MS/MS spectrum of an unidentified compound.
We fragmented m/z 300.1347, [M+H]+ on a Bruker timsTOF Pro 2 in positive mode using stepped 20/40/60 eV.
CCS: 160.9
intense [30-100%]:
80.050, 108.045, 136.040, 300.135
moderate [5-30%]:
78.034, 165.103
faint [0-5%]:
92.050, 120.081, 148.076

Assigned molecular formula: C16H17N3O3
Can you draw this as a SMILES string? O=C(Cn1ccccc1=O)NC1CCOC1c1cccnc1
